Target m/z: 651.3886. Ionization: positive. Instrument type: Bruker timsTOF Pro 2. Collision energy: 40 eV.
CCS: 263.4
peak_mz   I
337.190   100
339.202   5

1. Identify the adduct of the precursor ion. [2M+Na]+
2. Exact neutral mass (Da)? 314.1994
3. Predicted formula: C19H26N2O2
